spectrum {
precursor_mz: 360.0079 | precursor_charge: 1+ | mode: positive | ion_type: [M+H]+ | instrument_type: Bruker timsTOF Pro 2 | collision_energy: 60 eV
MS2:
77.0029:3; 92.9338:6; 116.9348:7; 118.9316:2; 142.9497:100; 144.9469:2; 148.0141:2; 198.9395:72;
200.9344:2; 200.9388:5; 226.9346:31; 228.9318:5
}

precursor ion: C13H15BrNO6+
fragments: 226.9346 C8H4BrO3+, 198.9395 C7H4BrO2+, 142.9497 C5H4Br+
formula: C13H14BrNO6
rdbe: 7
smiles: C(COC)N(CC(=O)O)C(=O)c1cc(Br)c2c(c1)OCO2
